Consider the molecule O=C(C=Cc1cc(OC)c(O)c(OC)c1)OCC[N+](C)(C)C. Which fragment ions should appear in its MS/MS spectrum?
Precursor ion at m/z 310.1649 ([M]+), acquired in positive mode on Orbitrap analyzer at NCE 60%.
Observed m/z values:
```
91.0541/35%
115.0542/5%
117.0698/3%
119.0490/70%
136.0519/3%
146.0363/3%
147.0440/73%
151.0388/4%
162.0312/3%
163.0390/5%
164.0468/12%
175.0391/100%
179.0704/7%
190.0622/3%
191.0340/3%
207.0654/31%
235.0605/4%
236.0686/3%
251.0917/24%
```
